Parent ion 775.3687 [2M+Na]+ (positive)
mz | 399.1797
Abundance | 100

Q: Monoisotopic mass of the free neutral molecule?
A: 376.1899
Q: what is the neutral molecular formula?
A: C22H24N4O2
Q: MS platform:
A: Bruker timsTOF Pro 2
Q: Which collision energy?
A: 40 eV
Q: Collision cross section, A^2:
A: 270.9
